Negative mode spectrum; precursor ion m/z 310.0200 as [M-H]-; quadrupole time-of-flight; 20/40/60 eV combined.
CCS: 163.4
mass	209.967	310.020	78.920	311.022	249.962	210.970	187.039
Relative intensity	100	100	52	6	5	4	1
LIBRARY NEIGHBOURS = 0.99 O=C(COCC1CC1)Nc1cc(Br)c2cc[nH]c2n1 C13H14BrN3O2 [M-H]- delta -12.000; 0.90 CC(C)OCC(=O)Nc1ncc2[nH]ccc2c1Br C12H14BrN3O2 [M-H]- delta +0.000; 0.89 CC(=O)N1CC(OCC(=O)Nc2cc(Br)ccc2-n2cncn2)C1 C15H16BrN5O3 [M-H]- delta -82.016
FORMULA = C12H14BrN3O2
DIAGNOSTIC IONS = 78.920 = bromide
SMILES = CC(C)OCC(=O)Nc1cc(Br)c2cc[nH]c2n1
